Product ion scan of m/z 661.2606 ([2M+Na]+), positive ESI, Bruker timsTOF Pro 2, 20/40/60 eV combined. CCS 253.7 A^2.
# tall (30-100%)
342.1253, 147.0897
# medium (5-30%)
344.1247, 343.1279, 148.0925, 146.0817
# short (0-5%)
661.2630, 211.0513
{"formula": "C16H21N3O2S", "fragments": "211.0513 C7H12N2NaO2S+; 147.0897 C7H12N2Na+", "groups": "aniline nitrogen; sulfonamide; benzene ring; imidazole", "smiles": "Cc1cccc2c1N(S(=O)(=O)c1cn(CC(C)C)cn1)CC2"}
